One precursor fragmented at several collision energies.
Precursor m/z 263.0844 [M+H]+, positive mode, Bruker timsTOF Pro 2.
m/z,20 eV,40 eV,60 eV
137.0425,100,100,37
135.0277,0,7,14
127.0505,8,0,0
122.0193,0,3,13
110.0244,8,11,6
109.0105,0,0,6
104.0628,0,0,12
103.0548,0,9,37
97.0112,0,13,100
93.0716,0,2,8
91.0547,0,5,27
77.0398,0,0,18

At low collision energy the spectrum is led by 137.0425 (C8H9S+); at high energy, 97.0112 (C5H5S+) takes over.
Annotated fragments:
137.0425 C8H9S+; 135.0277 C8H7S+; 122.0193 C7H6S+; 110.0244 C5H4NO2+; 97.0112 C5H5S+
What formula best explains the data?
C13H14N2O2S
So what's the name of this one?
5-methyl-N-(4,5,6,7-tetrahydro-1-benzothiophen-4-yl)-1,3-oxazole-4-carboxamide
Structure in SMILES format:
Cc1ocnc1C(=O)NC1CCCc2sccc21
